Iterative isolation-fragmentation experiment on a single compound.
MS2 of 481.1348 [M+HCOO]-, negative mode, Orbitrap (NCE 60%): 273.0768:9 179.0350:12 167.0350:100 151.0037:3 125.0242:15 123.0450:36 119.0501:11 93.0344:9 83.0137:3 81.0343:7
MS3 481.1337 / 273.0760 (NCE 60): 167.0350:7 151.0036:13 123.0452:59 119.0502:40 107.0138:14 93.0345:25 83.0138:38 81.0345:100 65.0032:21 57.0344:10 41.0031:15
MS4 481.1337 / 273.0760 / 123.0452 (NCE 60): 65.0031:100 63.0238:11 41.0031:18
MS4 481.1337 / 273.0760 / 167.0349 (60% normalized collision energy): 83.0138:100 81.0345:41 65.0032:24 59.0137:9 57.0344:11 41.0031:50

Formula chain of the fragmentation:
C22H25O12-, minus C7H12O7 gives C15H13O5-, minus C8H6O3 gives C7H7O2-
C22H25O12-, minus C7H12O7 gives C15H13O5-, minus C7H6O gives C8H7O4-
{"formula": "C21H24O10", "class": "Phenylpropanoids and polyketides > Flavonoids > Flavonoid glycosides", "smiles": "O=C(CCc1ccc(O)cc1)c1c(O)cc(O)cc1OC1OC(CO)C(O)C(O)C1O", "name": "Phlorizin", "reported_from": "Malus pumila, Malus domestica, Punica granatum, Pieris japonica and others"}
